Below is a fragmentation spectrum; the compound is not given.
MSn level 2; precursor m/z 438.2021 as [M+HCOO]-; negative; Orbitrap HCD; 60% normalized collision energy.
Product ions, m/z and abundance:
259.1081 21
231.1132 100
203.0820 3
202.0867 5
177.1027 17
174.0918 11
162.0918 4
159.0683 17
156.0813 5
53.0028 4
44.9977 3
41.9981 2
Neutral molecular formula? C23H27N3O3. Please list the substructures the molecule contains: amide, lactam, benzene ring. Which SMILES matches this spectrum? CCc1ccccc1N1CC(C(=O)Nc2ccc(CC(=O)N(C)C)cc2)CC1=O. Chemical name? N-{4-[(dimethylcarbamoyl)methyl]phenyl}-1-(2-ethylphenyl)-5-oxopyrrolidine-3-carboxamide.
